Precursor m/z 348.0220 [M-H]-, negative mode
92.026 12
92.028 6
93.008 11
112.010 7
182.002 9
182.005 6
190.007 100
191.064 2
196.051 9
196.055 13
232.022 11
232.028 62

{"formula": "C15H12ClN3O3S", "rdbe": "11", "name": "N-(5-chloro-2-hydroxy-3-methylphenyl)-2-methyl-5-oxo-5H-[1,3]thiazolo[3,2-a]pyrimidine-6-carboxamide", "smiles": "Cc1cn2c(=O)c(C(=O)Nc3cc(Cl)cc(C)c3O)cnc2s1", "instrument": "Bruker timsTOF Pro 2", "collision_energy": "60 eV", "ccs": "183.9"}
